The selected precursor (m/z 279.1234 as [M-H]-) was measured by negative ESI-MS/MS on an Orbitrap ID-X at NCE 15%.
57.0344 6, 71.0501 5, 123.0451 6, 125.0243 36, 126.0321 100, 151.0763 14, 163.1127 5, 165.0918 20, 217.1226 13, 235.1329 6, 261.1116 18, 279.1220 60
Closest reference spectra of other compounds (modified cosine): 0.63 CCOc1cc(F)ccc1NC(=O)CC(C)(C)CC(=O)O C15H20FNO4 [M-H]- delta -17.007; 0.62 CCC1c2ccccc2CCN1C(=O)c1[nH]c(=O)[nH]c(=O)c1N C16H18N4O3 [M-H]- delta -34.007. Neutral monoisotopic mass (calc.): 280.1311. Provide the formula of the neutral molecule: C15H20O5. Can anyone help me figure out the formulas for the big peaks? 235.1329 C14H19O3-; 217.1226 C14H17O2-. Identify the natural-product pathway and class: Terpenoids / Sesquiterpenoids / Germacrane sesquiterpenoids. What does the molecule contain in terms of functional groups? lactone; alcohol; epoxide. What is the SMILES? CC1=C2CC3OC3(C)CCC3OC3(C)CC2(O)OC1=O. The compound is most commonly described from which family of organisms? Apiaceae.
